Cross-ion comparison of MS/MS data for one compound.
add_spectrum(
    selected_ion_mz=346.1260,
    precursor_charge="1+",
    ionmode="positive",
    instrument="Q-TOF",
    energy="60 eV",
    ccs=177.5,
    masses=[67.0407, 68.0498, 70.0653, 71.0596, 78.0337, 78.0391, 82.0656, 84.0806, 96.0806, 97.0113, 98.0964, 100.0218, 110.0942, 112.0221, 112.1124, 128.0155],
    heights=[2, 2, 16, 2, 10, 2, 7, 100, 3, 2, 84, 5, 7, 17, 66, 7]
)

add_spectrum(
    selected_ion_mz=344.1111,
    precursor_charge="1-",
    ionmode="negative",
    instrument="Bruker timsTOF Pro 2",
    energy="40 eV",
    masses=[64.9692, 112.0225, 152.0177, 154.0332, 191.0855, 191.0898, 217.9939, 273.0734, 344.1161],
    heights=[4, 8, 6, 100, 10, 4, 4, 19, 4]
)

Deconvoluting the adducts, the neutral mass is 345.1187 from 346.1260 as [M+H]+, 345.1184 from 344.1111 as [M-H]-.
Question: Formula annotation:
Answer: C14H23N3O3S2
Question: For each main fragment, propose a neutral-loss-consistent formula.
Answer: from the [M-H]- precursor, 273.0734 C11H17N2O2S2-, 191.0855 C7H15N2O2S-, 154.0332 C7H8NOS-, 152.0177 C7H6NOS-, 112.0225 C5H6NS-
Question: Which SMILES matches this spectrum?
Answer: CCN1CCCC1CNS(=O)(=O)c1ccc(CNC(C)=O)s1
